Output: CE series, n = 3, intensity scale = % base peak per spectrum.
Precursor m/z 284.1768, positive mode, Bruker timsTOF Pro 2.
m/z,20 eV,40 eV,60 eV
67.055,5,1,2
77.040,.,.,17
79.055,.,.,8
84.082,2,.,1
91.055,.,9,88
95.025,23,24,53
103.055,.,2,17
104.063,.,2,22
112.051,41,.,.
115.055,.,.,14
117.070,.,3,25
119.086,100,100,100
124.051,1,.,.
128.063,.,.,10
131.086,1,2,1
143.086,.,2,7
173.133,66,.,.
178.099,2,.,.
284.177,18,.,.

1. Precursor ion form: [M+H]+
2. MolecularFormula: C17H21N3O
3. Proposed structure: Cc1ccc(C2(CNC(=O)c3cc[nH]n3)CCC2)cc1C
